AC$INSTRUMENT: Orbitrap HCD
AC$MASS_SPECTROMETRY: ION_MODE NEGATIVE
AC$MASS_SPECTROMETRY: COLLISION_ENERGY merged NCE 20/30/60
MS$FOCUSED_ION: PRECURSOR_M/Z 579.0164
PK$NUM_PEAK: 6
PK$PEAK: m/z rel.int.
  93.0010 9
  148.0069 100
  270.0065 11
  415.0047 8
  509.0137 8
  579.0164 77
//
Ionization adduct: [M-H]-. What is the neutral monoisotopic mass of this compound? 580.0250. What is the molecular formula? C23H18Cl2F4N2O5S. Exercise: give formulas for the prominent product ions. 509.0137 C22H16Cl2FN2O5S-; 148.0069 C4H6NO3S-; 93.0010 C2H5O2S-. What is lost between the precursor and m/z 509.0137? CHF3. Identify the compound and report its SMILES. CS(=O)(=O)CC(=O)N1CC2(C1)OCc1cc(C3=NOC(c4cc(Cl)c(F)c(Cl)c4)(C(F)(F)F)C3)ccc12. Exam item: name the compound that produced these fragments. Sarolaner.
